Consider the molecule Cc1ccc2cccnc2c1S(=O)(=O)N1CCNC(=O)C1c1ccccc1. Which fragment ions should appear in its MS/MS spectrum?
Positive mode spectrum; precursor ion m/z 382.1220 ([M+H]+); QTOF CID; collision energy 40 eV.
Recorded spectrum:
119.074[3%], 130.066[3%], 132.082[3%], 142.066[6%], 146.060[4%], 147.092[33%], 160.022[9%], 162.038[10%], 175.087[30%], 176.095[34%], 188.017[47%], 190.032[100%], 206.028[2%]
Collision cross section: 178.9
